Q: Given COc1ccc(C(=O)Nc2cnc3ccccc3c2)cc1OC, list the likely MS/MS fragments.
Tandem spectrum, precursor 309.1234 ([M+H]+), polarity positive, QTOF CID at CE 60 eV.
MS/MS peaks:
tall [> 30 %] | 77.0386 117.0575 171.0560 145.0763 149.0238 121.0289 122.0364 146.0607 144.0685 94.0414 137.0602 116.0499 165.0547
medium [5–30 %] | 293.0914 79.0544 128.0498 93.0331 66.0464 107.0126 109.0647
CCS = 178.4
